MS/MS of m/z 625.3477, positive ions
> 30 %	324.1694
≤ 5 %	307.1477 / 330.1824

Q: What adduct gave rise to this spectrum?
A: [2M+Na]+
Q: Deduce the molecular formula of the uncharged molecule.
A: C17H23N3O2
Q: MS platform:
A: Bruker timsTOF Pro 2
Q: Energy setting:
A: stepped 20/40/60 eV
Q: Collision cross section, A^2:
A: 246.3
